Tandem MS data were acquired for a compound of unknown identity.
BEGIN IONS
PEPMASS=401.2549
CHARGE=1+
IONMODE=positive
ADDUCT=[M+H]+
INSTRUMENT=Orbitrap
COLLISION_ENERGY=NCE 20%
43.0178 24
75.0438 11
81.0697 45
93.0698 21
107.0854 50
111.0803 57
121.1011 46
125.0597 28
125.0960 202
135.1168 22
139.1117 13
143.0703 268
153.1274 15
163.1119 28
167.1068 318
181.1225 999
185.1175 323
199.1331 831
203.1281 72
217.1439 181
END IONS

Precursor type [M+H]+; M(neutral) = 401.2549 - 1.0073 = 400.2476 Da.
Considering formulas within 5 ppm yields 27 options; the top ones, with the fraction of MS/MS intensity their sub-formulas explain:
C22H32N4O3 +0.5 ppm, 93%
C19H33FN4O4 -2.4 ppm, 100%
C20H37N2O4P -3.7 ppm, 100%
C21H36O7 +3.8 ppm, 100%
C21H37ClN2O3 -4.1 ppm, 93%
Fragment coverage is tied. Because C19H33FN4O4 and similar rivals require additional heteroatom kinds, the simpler C21H36O7 is chosen (+3.8 ppm; RDBE 4).
Key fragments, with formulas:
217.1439 C11H21O4+, loss of C10H16O3
199.1331 C11H19O3+, loss of C10H18O4
185.1175 C10H17O3+, loss of C11H20O4
181.1225 C11H17O2+, loss of C10H20O5
167.1068 C10H15O2+, loss of C11H22O5
143.0703 C7H11O3+, loss of C14H26O4
125.0960 C8H13O+, loss of C13H24O6
Which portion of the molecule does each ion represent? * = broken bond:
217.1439 *OC(=O)C(C)C1CCC(CC(O)CC)O1
199.1331 *C(=O)C(C)C1CCC(CC(O)CC)O1
185.1175 *C(C)CC1CCC(C(C)C(=O)O)O1
181.1225 *C(=O)C(C)C1CCC(CC(*)CC)O1
The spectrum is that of Bonactin, C21H36O7, SMILES CCC(O)CC1CCC(C(C)C(=O)OC(C)CC2CCC(C(C)C(=O)O)O2)O1.
